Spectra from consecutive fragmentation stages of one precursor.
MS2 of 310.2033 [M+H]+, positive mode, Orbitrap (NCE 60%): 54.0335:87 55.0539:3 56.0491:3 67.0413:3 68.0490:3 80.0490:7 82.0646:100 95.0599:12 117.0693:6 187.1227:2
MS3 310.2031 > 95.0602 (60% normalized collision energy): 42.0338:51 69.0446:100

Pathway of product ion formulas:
C18H24N5+ -(C13H17N3)-> C5H7N2+
1. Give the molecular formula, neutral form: C18H23N5
2. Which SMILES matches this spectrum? CC(C)c1nc2ccccc2n1C1CN(CCn2cccn2)C1
